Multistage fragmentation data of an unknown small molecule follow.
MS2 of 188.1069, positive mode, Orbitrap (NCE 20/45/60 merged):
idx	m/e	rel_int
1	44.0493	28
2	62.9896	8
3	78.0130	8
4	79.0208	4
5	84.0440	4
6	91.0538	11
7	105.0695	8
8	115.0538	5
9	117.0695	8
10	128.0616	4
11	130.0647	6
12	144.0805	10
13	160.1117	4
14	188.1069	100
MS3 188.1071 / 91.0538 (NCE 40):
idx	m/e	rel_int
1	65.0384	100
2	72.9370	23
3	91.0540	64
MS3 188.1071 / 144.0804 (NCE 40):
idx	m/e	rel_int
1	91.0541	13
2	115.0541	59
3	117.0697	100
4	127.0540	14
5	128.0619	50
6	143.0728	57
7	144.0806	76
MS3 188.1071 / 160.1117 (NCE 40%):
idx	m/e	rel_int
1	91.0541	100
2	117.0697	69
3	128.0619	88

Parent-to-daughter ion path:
C12H14NO+, minus C5H7NO gives C7H7+
C12H14NO+, minus C2H4O gives C10H10N+
C12H14NO+, minus CO gives C11H14N+
Give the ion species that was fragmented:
[M+H-H2O]+
Molecular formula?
C12H15NO2
Structure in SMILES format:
O=C(O)C1CNCC(c2ccccc2)C1
